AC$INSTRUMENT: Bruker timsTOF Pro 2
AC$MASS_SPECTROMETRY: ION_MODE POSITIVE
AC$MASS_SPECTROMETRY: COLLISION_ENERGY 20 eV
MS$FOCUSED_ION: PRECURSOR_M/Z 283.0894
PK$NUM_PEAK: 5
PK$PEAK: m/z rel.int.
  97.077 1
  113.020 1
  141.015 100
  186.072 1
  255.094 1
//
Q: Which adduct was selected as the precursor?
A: [M+H]+
Q: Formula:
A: C13H12F2N2O3
Q: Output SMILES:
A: CCN(C(=O)c1ccc(F)cc1F)C1CC(=O)NC1=O
Q: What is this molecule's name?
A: N-(2,5-dioxopyrrolidin-3-yl)-N-ethyl-2,4-difluorobenzamide
